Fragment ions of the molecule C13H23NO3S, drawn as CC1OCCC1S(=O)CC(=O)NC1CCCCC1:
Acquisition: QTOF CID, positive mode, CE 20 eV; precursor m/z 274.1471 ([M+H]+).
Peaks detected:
83.085; 9 / 85.065; 21 / 108.012; 20 / 117.037; 6 / 126.092; 5 / 141.115; 13 / 158.118; 3 / 174.059; 3 / 188.074; 19 / 190.090; 100 / 192.070; 6 / 192.086; 6 / 274.147; 36
Collision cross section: 163.7
